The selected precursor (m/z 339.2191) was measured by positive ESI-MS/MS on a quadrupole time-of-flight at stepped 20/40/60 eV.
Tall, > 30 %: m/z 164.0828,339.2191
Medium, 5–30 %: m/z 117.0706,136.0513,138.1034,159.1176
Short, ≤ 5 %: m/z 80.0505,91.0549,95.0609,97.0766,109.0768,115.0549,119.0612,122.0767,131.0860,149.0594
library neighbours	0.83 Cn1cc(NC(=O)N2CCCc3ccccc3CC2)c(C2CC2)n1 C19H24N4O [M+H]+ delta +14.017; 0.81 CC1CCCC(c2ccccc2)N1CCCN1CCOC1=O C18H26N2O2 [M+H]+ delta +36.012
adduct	[M+H]+
candidate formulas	C19H31ClN2O (-2.0 ppm), C20H26N4O (+3.4 ppm), C20H34S2 (+4.8 ppm), C14H31FN4O2S (-9.9 ppm); 24 CHNOPSFCl formulas within 10 ppm
formula	C20H26N4O
smiles	Cn1cc(NC(=O)NCC2CCc3ccccc3CC2)c(C2CC2)n1
